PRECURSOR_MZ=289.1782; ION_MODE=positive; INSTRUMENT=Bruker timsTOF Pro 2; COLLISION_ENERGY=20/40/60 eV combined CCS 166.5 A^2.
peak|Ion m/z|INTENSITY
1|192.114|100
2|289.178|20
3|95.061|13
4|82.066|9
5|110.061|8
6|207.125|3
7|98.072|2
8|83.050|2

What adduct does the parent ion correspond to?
[M+H]+
exact_mass_neutral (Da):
288.1699
Formula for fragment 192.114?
C10H14N3O+
Lost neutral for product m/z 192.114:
C4H7N3
State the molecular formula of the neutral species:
C14H20N6O
Functional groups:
tertiary amine; pyrrolidine
Elucidated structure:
CCn1ncnc1CN1CCC(c2nc(C3CC3)no2)C1
Identity:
3-cyclopropyl-5-{1-[(1-ethyl-1H-1,2,4-triazol-5-yl)methyl]pyrrolidin-3-yl}-1,2,4-oxadiazole
